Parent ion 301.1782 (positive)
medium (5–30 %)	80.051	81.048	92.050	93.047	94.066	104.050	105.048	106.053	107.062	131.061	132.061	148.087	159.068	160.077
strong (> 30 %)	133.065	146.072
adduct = [M+H]+
candidate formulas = C15H20N6O (+3.5 ppm), C17H26F2S (-4.7 ppm), C20H22F2 (+6.6 ppm); 21 CHNOPSFCl formulas within 10 ppm
formula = C15H20N6O
smiles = COCc1nc(C)cc(N2CCCC2c2ccc(N)nn2)n1
name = 6-{1-[2-(methoxymethyl)-6-methylpyrimidin-4-yl]pyrrolidin-2-yl}pyridazin-3-amine
instrument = Bruker timsTOF Pro 2
collision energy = 60 eV
